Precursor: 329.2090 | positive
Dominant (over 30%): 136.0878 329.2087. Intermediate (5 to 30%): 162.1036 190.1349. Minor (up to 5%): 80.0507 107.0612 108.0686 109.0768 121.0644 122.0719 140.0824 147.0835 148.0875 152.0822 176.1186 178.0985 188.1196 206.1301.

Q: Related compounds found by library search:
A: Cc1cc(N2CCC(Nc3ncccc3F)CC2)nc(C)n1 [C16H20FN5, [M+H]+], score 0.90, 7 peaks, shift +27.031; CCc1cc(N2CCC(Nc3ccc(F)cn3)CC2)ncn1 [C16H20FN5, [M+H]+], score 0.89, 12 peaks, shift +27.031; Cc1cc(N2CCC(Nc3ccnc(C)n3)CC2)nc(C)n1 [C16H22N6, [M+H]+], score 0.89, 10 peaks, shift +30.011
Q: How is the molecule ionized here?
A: [M+H]+
Q: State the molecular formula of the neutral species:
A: C17H24N6O
Q: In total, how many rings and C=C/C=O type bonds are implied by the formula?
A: 9
Q: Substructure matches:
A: alcohol; piperidine; pyrimidine
Q: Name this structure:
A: (4-{[1-(6-ethylpyrimidin-4-yl)piperidin-4-yl]amino}-6-methylpyrimidin-2-yl)methanol
Q: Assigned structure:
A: CCc1cc(N2CCC(Nc3cc(C)nc(CO)n3)CC2)ncn1
Q: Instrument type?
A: Bruker timsTOF Pro 2
Q: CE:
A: stepped 20/40/60 eV
Q: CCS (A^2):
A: 178.5
